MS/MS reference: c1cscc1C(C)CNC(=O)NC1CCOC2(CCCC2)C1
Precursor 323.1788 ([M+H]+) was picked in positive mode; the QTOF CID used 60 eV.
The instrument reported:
big peaks: m/z 97.0113 [C5H5S+]
mid-size peaks: m/z 67.0549 [C5H7+] / 74.0607 [C3H8NO+] / 77.0393 [C6H5+] / 79.0548 [C6H7+] / 91.0551 [C7H7+] / 93.0704 [C7H9+] / 95.0862 [C7H11+] / 125.0424 [C7H9S+]
small peaks: m/z 81.0702 [C6H9+] / 85.0114 [C4H5S+]
Collision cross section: 173.7
